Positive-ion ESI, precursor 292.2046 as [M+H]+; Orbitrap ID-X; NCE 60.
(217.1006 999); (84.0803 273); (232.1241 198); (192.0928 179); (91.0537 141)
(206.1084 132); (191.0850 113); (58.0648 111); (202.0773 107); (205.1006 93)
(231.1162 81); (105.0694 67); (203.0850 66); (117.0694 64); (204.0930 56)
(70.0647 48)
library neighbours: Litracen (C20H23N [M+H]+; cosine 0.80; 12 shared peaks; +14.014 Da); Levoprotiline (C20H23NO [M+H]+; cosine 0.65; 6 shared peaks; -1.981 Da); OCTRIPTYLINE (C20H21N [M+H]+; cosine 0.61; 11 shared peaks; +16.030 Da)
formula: C21H25N
precursor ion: C21H26N+
class: Benzenoids / Anthracenes
name: Melitracen
smiles: c12ccccc1C(=CCCN(C)C)c1ccccc1C2(C)C
